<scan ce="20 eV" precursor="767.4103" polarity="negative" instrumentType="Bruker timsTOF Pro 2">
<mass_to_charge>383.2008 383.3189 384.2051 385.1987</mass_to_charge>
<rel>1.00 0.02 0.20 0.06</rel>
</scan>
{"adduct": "[2M-H]-", "neutral_mass": "384.2083", "formula": "C19H32N2O4S", "fragments": "383.2008 C19H31N2O4S-"}
